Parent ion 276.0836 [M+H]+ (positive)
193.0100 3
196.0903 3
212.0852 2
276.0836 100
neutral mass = 275.0762
formula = C10H17N3O2S2
smiles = CC(C)(C)c1nsc(N2CC(S(C)(=O)=O)C2)n1
instrument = Orbitrap ID-X
collision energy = NCE 20%
